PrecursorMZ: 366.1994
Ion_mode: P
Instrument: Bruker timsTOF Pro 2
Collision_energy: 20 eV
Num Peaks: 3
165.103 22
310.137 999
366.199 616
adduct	[M+H]+
candidate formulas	C14H31N5O2S2 (+0.6 ppm), C14H28F5N3S (-0.8 ppm), C19H25F2N3O2 (+1.8 ppm), C13H28ClN7O3 (-5.7 ppm), C17H33FNO2PS (-8.9 ppm); 45 CHNOPSFCl formulas within 10 ppm
formula	C19H25F2N3O2
neutral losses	C4H8 (butene) to 310.137
smiles	Cn1cc(C(=O)Nc2cc(F)c(OC(C)(C)C)c(F)c2)c(C(C)(C)C)n1
name	N-[4-(tert-butoxy)-3,5-difluorophenyl]-3-tert-butyl-1-methyl-1H-pyrazole-4-carboxamide
